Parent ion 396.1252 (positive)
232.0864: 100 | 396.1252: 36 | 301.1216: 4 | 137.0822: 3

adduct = [M+H]+
candidate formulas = C17H22ClN5O2S (-0.9 ppm), C20H20F3NO2S (+3.1 ppm), C13H28F2NO4PS2 (+3.5 ppm), C12H24F3N3O4S2 (+4.8 ppm); 72 CHNOPSFCl formulas within 5 ppm
formula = C17H22ClN5O2S
smiles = CC(NS(C)(=O)=O)c1nnc(N2CC=C(c3cccc(Cl)c3)CC2)n1C
instrument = Orbitrap ID-X
collision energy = NCE 20%
